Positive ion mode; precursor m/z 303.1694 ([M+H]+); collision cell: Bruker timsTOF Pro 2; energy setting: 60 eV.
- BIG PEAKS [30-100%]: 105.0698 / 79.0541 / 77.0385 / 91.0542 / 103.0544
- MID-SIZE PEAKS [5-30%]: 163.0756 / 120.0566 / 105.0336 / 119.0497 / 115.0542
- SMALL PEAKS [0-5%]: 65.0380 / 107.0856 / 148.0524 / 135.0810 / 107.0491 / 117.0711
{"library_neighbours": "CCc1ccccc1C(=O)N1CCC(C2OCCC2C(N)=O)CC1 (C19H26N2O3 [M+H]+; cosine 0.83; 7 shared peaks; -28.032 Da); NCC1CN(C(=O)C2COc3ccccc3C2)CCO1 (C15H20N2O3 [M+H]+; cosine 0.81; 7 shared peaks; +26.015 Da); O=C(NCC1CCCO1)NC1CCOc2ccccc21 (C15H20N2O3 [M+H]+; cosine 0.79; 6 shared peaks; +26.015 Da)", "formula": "C17H22N2O3", "diagnostic_ions": "105.0336 = benzoyl; 77.0385 = phenyl", "smiles": "COc1c(C)cc(C(=O)N2C3CCC2CC(=O)NC3)cc1C"}
